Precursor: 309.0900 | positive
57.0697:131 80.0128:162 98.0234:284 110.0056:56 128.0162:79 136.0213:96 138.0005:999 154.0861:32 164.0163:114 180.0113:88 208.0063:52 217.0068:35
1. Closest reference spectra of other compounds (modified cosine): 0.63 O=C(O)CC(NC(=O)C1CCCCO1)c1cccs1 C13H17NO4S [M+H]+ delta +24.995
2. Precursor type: [M+H]+
3. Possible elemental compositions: C14H16N2O4S (-1.2 ppm), C8H17N6O3PS (+2.2 ppm), C11H14F2N2O6 (+2.4 ppm), C14H19ClF2OS (+4.6 ppm); 34 CHNOPSFCl formulas within 5 ppm
4. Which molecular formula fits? C14H16N2O4S
5. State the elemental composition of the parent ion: C14H17N2O4S+
6. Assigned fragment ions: 180.0113 C8H6NO2S+, 164.0163 C8H6NOS+, 138.0005 C6H4NOS+, 136.0213 C7H6NS+, 128.0162 C5H6NOS+, 98.0234 C4H4NO2+, 80.0128 C4H2NO+, 57.0697 C4H9+
7. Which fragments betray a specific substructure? 57.0697 = butyl cation
8. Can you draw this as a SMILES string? CCCCN1C(=O)CC(Sc2ncccc2C(=O)O)C1=O
9. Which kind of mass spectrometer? Orbitrap ID-X
10. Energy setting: 60% (normalized)
